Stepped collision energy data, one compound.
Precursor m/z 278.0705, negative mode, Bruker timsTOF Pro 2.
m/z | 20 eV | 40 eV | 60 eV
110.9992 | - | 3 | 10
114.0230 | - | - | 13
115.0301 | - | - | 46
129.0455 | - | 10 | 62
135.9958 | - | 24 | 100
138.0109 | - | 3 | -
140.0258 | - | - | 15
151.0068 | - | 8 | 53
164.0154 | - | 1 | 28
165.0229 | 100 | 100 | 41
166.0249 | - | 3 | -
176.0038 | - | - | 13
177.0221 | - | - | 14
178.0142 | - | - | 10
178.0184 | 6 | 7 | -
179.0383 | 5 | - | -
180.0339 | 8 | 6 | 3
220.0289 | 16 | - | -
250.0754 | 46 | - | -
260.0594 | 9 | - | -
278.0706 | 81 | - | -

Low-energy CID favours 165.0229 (C8H6ClN2-), whereas high-energy CID favours 135.9958 (C7H3ClN-).
1. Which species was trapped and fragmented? [M-H]-
2. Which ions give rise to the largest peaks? 250.0754 C12H13ClN3O-, 220.0289 C10H7ClN3O-, 177.0221 C9H6ClN2-, 165.0229 C8H6ClN2-, 151.0068 C7H4ClN2-, 135.9958 C7H3ClN-, 129.0455 C8H5N2-, 115.0301 C7H3N2-
3. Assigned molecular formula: C13H14ClN3O2
4. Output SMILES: Cn1c(CNC(=O)C2(O)CC2)nc2cc(Cl)ccc21
5. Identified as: N-[(5-chloro-1-methyl-1H-1,3-benzodiazol-2-yl)methyl]-1-hydroxycyclopropane-1-carboxamide
